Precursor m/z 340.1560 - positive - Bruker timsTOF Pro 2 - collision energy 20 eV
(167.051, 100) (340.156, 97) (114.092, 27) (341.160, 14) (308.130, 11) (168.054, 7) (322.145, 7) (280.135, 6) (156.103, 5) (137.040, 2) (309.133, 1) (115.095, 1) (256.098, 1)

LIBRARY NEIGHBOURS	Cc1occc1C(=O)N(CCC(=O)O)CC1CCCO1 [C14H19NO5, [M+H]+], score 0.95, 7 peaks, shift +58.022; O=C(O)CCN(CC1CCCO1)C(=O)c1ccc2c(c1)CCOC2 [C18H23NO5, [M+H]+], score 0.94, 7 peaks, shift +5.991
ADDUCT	[M+H]+
NEUTRAL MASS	339.1482
FORMULA	C17H22FNO5
FRAGMENTS	308.130 C16H19FNO4+; 167.051 C9H8FO2+; 114.092 C6H12NO+
SMILES	COCc1cc(C(=O)N(CCC(=O)O)CC2CCCO2)ccc1F
